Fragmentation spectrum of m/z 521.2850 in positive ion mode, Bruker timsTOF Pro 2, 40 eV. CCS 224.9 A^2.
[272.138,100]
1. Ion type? [2M+Na]+
2. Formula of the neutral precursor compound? C13H19N3O2
3. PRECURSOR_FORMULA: C26H38N6NaO4+
4. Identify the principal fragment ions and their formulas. 272.138 C13H19N3NaO2+
